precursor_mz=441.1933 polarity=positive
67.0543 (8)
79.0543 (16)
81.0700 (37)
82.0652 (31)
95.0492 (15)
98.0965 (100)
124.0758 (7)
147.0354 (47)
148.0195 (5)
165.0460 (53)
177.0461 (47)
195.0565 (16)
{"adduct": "[M+H]+", "neutral_mass": "440.1860", "candidate_formulas": "C23H25FN4O4 (+0.1 ppm), C20H30Cl2N6O (+0.5 ppm), C16H25FN10O2S (-1.5 ppm), C18H28N6O5S (+4.2 ppm), C13H26ClF5N8O (+5.0 ppm); 88 CHNOPSFCl formulas within 5 ppm", "formula": "C23H25FN4O4", "fragments": "177.0461 C9H6FN2O+, 165.0460 C8H6FN2O+, 147.0354 C8H4FN2+, 98.0965 C6H12N+, 81.0700 C6H9+", "smiles": "COc1ccc(NC(=O)N2CCC(Cn3cnc4cc(F)ccc4c3=O)CC2)c(OC)c1", "instrument": "Orbitrap ID-X", "collision_energy": "NCE 60"}
